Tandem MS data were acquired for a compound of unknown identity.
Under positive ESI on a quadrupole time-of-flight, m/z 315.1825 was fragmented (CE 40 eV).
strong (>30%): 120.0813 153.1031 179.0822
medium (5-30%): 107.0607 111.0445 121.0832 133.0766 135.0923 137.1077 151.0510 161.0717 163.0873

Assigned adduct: [M+H]+. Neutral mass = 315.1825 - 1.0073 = 314.1752 Da.
10 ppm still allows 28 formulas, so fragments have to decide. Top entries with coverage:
C14H23FN4O3 -0.6 ppm, 94%
C15H27N2O3P -2.2 ppm, 94%
C17H22N4O2 +3.0 ppm, 97%
C14H26N4O2S -7.7 ppm, 94%
C10H19FN10O +7.9 ppm, 72%
Taking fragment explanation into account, C17H22N4O2 ranks highest (+3.0 ppm; RDBE 9).
Fragments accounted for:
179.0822 C9H11N2O2+, loss of C8H12N2
163.0873 C9H11N2O+, loss of C8H12N2O
161.0717 C9H9N2O+, loss of C8H14N2O
153.1031 C8H13N2O+, loss of C9H10N2O
135.0923 C8H11N2+, loss of C9H12N2O2
133.0766 C8H9N2+, loss of C9H14N2O2
120.0813 C8H10N+, loss of C9H13N3O2
Pieces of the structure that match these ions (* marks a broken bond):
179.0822 *C(=O)C1CCCOC1c1ncc[nH]1
163.0873 *C(=O)NCCc1ncccc1C
161.0717 *C(=O)NCCc1ncccc1C
153.1031 *C1CCCOC1c1ncc[nH]1
We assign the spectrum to (2R,3R)-2-(1H-imidazol-2-yl)-N-[2-(3-methylpyridin-2-yl)ethyl]oxane-3-carboxamide, formula C17H22N4O2, SMILES Cc1cccnc1CCNC(=O)C1CCCOC1c1ncc[nH]1.
Stereochemistry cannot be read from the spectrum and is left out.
